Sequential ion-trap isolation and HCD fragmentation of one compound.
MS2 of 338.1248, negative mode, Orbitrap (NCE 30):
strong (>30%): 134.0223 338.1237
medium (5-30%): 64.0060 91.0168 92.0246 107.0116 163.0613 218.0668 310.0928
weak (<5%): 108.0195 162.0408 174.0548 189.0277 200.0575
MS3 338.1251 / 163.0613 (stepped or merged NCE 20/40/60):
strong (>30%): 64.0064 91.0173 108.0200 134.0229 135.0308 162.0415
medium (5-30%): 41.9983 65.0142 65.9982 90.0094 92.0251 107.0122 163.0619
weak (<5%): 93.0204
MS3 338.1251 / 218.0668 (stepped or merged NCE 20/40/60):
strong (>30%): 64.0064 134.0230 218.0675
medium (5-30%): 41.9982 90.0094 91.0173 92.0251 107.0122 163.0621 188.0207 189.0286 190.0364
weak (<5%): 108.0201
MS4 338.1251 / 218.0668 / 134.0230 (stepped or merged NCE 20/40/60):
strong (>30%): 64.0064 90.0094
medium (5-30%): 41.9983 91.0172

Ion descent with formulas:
C17H16N5O3-, minus C10H9NO2 gives C7H7N4O-
C17H16N5O3-, minus C8H8O gives C9H8N5O2-, minus C4H6NO gives C5H2N4O-
- Which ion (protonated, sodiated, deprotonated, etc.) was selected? [M-H]-
- Proposed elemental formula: C17H17N5O3
- Resolved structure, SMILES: CCOc1nccn2c(CNC(=O)c3ccc(C(C)=O)cc3)nnc12
